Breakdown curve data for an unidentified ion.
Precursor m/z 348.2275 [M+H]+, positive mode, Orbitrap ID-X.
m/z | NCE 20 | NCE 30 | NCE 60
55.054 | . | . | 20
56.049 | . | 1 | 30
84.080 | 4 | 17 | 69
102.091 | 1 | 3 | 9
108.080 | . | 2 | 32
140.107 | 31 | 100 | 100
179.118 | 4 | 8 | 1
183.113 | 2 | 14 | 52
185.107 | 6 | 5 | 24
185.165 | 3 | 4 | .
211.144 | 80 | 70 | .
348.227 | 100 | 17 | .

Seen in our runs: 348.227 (C19H30N3O3+) tops the low-energy scan, 140.107 (C8H14NO+) tops the high-energy scan.
Question: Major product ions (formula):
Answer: 211.144 C11H19N2O2+; 185.107 C12H13N2+; 183.113 C9H15N2O2+; 140.107 C8H14NO+; 108.080 C7H10N+; 84.080 C5H10N+; 56.049 C3H6N+; 55.054 C4H7+
Question: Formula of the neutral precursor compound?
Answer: C19H29N3O3
Question: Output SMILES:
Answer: CCOc1ccccc1NC(=O)N1CCC(N2CCC(OC)C2)CC1
